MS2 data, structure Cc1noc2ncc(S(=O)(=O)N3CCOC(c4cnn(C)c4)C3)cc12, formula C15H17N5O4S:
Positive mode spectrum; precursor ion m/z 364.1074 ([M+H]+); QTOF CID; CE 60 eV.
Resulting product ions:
Large, over 30%: [111.056 [C5H7N2O+] / 109.077 [C6H9N2+] / 136.087 [C7H10N3+] / 95.061 [C5H7N2+] / 133.040 [C7H5N2O+] / 107.061 [C6H7N2+] / 80.050 [C5H6N+] / 83.061 [C4H7N2+]]
